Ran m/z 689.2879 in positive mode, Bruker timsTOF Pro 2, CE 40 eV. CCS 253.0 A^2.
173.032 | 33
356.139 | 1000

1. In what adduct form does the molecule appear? [2M+Na]+
2. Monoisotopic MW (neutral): 333.1489
3. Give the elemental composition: C17H20FN3O3
4. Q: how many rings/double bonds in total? 9
5. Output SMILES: Cc1nc(C(=O)NCc2ccc(OC(C)C)c(F)c2)c(=O)[nH]c1C
